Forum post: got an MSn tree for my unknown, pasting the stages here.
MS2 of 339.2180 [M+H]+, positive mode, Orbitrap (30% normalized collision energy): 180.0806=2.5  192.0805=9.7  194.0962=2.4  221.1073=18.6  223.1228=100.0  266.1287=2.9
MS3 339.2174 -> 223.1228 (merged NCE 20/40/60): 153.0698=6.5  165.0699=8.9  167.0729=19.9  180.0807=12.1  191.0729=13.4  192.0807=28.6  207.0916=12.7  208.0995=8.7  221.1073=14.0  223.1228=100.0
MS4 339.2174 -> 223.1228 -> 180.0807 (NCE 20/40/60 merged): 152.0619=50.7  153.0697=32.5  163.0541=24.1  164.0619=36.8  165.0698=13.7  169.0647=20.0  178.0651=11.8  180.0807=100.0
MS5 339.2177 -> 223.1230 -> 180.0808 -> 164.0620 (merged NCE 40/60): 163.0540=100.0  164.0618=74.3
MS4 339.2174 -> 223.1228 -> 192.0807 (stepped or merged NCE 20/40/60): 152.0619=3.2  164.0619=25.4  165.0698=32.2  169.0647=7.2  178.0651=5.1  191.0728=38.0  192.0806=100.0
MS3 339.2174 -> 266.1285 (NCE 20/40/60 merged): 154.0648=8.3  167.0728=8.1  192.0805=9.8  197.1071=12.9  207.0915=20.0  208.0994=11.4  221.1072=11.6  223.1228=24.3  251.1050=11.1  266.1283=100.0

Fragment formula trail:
C20H27N4O+ -(C5H12N2O)-> C15H15N2+ -(C2H5N)-> C13H10N+ -(H2N)-> C13H8+
C20H27N4O+ -(C5H12N2O)-> C15H15N2+ -(CH5N)-> C14H10N+
C20H27N4O+ -(C4H11N)-> C16H16N3O+
1. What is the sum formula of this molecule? C20H26N4O
2. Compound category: Quinolines and derivatives / Indoloquinolines
3. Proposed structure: CCN(CC)C(=O)NC1C=C2c3cccc4[nH]cc(c34)CC2N(C)C1
4. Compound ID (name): Lisuride
